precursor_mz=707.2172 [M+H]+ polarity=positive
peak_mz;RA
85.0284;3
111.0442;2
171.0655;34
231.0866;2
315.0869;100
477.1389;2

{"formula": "C33H38O17", "fragments": "315.0869 C17H15O6+; 171.0655 C8H11O4+", "class": "Flavonoids / Flavonoid glycosides", "name": "Isolinariinn C", "smiles": "COc1ccc(-c2cc(=O)c3c(O)c(OC)c(OC4OC(COC5OC(C)C(O)C(OC(C)=O)C5OC(C)=O)C(O)C(O)C4O)cc3o2)cc1", "instrument": "Orbitrap ID-X", "collision_energy": "20% (normalized)"}
